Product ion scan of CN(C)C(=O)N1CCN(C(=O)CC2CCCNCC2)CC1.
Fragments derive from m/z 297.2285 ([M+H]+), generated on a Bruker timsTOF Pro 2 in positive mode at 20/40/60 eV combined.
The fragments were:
Large [30-100%]	96.0814,113.0715,140.1076,158.1294,297.2293
Medium [5-30%]	72.0455
Small [0-5%]	79.0553,81.0581,95.0861,98.0971,112.1126,280.2025
